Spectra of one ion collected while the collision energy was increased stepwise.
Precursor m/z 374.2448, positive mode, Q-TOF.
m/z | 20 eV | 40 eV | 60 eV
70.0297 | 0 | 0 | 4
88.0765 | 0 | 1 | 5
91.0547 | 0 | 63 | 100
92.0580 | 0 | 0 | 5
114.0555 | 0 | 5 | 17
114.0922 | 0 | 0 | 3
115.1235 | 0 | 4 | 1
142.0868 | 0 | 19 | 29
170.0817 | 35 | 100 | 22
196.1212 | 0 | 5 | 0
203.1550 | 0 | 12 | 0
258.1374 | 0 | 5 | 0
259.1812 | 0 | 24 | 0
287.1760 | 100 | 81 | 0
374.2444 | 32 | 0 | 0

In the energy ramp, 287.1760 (C17H23N2O2+) starts as the base peak and 91.0547 (C7H7+) ends as it.
ADDUCT: [M+H]+
FORMULA: C21H31N3O3
SMILES: CCC1CN(C(=O)CCC(=O)N2CCOCC2)CCN1Cc1ccccc1
